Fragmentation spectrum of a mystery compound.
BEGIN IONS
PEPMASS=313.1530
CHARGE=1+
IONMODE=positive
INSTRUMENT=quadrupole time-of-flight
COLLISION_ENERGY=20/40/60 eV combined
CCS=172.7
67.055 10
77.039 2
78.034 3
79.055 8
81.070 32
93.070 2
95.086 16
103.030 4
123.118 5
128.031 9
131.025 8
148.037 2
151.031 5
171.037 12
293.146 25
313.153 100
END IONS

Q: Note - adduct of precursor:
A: [M+H]+
Q: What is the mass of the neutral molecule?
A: 312.1449
Q: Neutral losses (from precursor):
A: FH (hydrogen fluoride) to 293.146
Q: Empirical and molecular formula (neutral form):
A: C16H19F3N2O
Q: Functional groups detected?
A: amide; pyridine; trifluoromethyl
Q: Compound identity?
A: N-(2-{bicyclo[2.2.1]heptan-2-yl}ethyl)-2-(trifluoromethyl)pyridine-3-carboxamide
Q: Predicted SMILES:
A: O=C(NCCC1CC2CCC1C2)c1cccnc1C(F)(F)F
